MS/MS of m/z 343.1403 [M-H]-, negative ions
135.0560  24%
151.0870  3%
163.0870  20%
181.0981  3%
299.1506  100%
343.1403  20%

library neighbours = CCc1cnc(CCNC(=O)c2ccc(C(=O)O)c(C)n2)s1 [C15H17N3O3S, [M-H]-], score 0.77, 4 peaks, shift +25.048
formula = C17H20N4O4
precursor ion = C17H19N4O4-
fragments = 299.1506 C16H19N4O2-; 163.0870 C9H11N2O-; 151.0870 C8H11N2O-; 135.0560 C7H7N2O-
groups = carboxylic acid, amide, pyridine
smiles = n1c(C(=O)NCc2c(CC)c(CC)n[nH]c2=O)ccc(C(=O)O)c1C
instrument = Bruker timsTOF Pro 2
collision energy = 20 eV
ccs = 205.2
